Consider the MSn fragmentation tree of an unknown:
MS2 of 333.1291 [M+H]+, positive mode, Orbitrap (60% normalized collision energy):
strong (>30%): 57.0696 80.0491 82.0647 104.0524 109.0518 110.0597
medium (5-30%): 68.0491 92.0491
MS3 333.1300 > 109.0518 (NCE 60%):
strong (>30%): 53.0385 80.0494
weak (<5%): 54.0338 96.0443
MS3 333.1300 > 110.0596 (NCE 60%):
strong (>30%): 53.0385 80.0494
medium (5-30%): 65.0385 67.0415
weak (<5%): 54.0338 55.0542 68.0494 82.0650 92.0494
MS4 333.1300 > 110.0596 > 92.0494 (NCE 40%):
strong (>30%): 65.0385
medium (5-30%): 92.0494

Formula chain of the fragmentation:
C14H25N2O3S2+ -(C8H18NO2S2)-> C6H7NO+
C14H25N2O3S2+ -(C8H17NO2S2)-> C6H8NO+ -(H2O)-> C6H6N+
formula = C14H24N2O3S2
smiles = CC(C)CS(=O)(=O)NCC(c1ccoc1)N1CCSCC1
